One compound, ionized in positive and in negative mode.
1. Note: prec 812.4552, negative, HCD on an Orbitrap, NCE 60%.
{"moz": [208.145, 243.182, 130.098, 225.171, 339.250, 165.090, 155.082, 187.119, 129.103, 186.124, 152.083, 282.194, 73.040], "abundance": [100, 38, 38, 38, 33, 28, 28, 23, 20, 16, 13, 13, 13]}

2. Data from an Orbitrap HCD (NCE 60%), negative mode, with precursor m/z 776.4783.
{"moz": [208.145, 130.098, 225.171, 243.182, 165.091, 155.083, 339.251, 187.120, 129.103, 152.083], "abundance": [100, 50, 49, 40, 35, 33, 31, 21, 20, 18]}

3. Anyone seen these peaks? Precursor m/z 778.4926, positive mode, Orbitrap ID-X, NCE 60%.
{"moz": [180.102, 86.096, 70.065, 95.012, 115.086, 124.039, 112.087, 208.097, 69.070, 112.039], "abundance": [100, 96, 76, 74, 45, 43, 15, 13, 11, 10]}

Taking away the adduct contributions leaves 777.4858 from 812.4552 as [M+Cl]-, 777.4856 from 776.4783 as [M-H]-, 777.4853 from 778.4926 as [M+H]+.
Formula: C36H63N11O8
Fragments: from the [M+H]+ precursor, 180.102 C10H14NO2+, 115.086 C5H11N2O+, 95.012 C5H3O2+, 86.096 C5H12N+, 70.065 C4H8N+
Smiles: CCC(C)C(NC(=O)C(CC(C)C)NC(=O)c1ccco1)C(=O)NCC(=O)NC(CCCN=C(N)N)C(=O)NC(CC(C)C)C(=O)NC(CCCN)C(N)=O
Name: 2-furoyl-LIGRLO-amide
